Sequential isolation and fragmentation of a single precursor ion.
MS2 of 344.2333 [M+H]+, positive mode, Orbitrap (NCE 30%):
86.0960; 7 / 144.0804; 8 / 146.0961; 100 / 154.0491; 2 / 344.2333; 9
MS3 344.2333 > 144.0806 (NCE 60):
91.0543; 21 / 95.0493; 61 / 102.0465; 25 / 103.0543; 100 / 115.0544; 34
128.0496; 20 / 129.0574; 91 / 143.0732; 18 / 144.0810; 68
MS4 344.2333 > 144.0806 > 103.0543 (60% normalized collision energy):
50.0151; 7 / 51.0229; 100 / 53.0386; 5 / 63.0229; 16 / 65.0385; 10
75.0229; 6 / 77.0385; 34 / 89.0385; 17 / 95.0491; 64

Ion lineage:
C20H30N3O2+ -(C10H20N2O2)-> C10H10N+ -(C2H3N)-> C8H7+
formula	C20H29N3O2
smiles	CC(C)C(=O)N1CCC(C(=O)NC2CN(C)Cc3ccccc32)CC1
